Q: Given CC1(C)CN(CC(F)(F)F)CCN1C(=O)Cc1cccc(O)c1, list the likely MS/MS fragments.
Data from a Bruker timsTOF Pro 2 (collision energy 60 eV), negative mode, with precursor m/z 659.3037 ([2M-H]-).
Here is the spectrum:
107.0502; 51 / 133.0274; 37 / 241.1351; 25 / 289.1360; 195 / 309.1423; 999
CCS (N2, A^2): 238.0
